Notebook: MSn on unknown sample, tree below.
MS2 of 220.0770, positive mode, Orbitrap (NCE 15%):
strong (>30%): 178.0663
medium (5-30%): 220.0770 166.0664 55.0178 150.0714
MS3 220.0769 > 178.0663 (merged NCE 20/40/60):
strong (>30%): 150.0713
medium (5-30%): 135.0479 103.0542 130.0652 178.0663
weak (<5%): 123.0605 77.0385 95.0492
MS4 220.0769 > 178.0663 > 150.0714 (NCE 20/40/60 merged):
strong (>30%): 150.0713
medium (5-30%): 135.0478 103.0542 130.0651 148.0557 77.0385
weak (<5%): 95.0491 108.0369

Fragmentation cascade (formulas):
C12H11FNO2+ -(C2H2O)-> C10H9FNO+ -(CO)-> C9H9FN+
1. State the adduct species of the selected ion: [M+H-H2O]+
2. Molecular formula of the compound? C12H12FNO3
3. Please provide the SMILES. O=C(O)CCN1C(=O)CCc2cc(F)ccc21
